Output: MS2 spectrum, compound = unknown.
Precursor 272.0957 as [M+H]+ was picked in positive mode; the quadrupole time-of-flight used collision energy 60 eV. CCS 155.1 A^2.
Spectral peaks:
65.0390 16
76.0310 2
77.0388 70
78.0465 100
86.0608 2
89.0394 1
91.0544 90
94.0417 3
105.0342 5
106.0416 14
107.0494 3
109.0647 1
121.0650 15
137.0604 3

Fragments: 121.0650 C8H9O+; 106.0416 C7H6O+; 105.0342 C7H5O+; 91.0544 C7H7+; 78.0465 C6H6+; 77.0388 C6H5+
Formula: C12H17NO4S
Smiles: COc1ccc(S(=O)(=O)N2CCOCC2)c(C)c1
Name: 4-(4-methoxy-2-methylbenzenesulfonyl)morpholine
